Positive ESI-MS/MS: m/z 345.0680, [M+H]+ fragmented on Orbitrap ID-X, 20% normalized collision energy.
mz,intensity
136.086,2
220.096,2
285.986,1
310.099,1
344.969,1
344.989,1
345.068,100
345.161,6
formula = C15H13ClN6S
smiles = c1ccc(-c2nn3c(-c4cc(C(C)C)[nH]n4)nnc3s2)c(Cl)c1
